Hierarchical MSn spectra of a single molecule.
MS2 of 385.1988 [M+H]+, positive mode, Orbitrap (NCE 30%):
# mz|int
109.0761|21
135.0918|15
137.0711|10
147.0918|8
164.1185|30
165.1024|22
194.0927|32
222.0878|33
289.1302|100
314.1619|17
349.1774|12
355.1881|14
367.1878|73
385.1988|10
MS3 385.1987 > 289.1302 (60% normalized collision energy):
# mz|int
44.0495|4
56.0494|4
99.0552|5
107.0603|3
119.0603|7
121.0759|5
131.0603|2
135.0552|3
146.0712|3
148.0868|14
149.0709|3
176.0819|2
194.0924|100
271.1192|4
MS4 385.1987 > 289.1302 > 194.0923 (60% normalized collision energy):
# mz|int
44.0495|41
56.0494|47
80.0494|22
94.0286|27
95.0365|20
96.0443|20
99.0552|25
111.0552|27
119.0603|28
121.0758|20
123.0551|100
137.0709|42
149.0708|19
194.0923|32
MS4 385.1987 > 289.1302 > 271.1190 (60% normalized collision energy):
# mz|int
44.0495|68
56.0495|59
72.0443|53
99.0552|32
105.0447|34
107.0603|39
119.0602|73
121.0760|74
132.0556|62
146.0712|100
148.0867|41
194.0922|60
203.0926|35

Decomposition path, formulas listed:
C19H25N6O3+ -(C5H8N2)-> C14H17N4O3+ -(C5H5NO)-> C9H12N3O2+
C19H25N6O3+ -(C5H8N2)-> C14H17N4O3+ -(H2O)-> C14H15N4O2+
Formula: C19H24N6O3
Write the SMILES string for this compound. Cc1c(C2OCCC2NC(=O)c2cc(N3CCNC(=O)C3)ccn2)cnn1C
